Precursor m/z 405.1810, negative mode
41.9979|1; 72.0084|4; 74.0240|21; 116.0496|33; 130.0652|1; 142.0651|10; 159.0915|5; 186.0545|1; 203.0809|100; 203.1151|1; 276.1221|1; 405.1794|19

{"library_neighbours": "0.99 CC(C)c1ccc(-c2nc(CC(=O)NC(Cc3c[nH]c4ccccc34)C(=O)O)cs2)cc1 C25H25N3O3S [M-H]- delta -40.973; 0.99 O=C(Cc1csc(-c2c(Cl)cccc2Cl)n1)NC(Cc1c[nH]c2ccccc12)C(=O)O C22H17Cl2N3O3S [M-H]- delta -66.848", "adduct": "[M-H]-", "neutral_mass": "406.1893", "formula": "C24H26N2O4", "diagnostic_ions": "74.0240 = glycinate", "smiles": "C(=O)(O)C(Cc1c[nH]c2ccccc12)NC(=O)Cc1ccc2c(c1)CCC(C)(C)O2", "instrument": "Orbitrap ID-X", "collision_energy": "merged NCE 20/30/60"}
